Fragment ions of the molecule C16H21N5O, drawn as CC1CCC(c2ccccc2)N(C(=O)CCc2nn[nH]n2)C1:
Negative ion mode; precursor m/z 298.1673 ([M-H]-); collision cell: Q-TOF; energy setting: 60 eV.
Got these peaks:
77.041 = 10, 95.027 = 4, 117.035 = 100, 136.076 = 17, 172.111 = 3
Collision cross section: 172.8
